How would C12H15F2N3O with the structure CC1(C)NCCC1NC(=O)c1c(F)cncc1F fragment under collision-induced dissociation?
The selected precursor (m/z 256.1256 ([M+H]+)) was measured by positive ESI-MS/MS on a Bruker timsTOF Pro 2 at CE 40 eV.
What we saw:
Low [<5%]: 239.100	116.031 | Mid [5-30%]: 159.037	211.069	179.099	114.016	98.097	81.070	79.054 | High [>30%]: 142.011
